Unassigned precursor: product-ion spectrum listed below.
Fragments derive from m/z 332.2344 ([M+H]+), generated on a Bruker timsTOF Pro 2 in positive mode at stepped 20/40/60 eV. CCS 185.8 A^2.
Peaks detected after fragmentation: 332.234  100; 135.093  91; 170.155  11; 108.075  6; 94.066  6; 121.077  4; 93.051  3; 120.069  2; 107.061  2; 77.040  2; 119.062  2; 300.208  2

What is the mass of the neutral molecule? 331.2260
What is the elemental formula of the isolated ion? C19H30N3O2+
What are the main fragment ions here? 170.155 C10H20NO+, 135.093 C8H11N2+, 121.077 C7H9N2+, 94.066 C6H8N+
Fragment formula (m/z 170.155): C10H20NO+
Seeing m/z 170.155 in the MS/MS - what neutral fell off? C9H10N2O
What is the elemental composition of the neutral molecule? C19H29N3O2
DBE: 7
Notes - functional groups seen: amide; methoxy; pyrazole
Structure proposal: COCCN(CC1CC=CCC1)C(=O)C1CCCc2nn(C)cc21
